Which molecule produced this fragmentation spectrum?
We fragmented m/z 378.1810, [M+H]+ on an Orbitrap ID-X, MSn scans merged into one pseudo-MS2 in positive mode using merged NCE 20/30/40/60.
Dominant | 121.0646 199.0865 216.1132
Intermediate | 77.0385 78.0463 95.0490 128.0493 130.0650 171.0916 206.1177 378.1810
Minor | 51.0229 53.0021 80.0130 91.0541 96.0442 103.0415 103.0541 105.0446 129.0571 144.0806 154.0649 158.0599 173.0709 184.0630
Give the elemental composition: C22H23N3O3. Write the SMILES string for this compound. COc1ccc(CCC(=O)NCCn2nc(-c3ccccc3)ccc2=O)cc1.
